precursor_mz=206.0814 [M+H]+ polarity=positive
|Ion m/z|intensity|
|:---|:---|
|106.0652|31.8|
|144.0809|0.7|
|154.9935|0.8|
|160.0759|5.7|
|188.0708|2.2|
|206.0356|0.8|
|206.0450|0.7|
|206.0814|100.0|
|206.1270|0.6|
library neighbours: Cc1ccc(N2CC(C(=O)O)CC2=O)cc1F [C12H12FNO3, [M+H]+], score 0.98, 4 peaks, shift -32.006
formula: C11H11NO3
name: 5-oxo-1-phenylpyrrolidine-3-carboxylic acid
smiles: OC(=O)C1CC(=O)N(c2ccccc2)C1
instrument: Orbitrap ID-X
collision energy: NCE 15%
